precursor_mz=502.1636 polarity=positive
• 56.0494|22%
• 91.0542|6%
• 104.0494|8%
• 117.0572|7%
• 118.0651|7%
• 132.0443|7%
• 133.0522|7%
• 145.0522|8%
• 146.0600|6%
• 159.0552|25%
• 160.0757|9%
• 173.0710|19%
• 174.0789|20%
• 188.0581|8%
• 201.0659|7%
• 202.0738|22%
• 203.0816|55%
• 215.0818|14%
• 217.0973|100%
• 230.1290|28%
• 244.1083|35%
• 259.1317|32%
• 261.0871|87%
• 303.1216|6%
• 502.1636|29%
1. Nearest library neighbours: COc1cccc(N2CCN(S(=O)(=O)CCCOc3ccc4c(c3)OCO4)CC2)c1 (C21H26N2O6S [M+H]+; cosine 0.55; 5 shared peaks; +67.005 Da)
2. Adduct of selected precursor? [M+H]+
3. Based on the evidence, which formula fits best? C24H27N3O7S
4. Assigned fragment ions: 261.0871 C13H13N2O4+, 244.1083 C13H14N3O2+, 230.1290 C13H16N3O+, 217.0973 C12H13N2O2+, 203.0816 C11H11N2O2+
5. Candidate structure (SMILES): CC(C)Oc1ccc(S(=O)(=O)N2CCN(c3ccc(-c4ncco4)c(OCC(=O)O)c3)CC2)cc1
6. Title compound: Asapiprant
7. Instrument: Orbitrap ID-X, MSn scans merged into one pseudo-MS2
8. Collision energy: NCE 20/40/45/60 merged
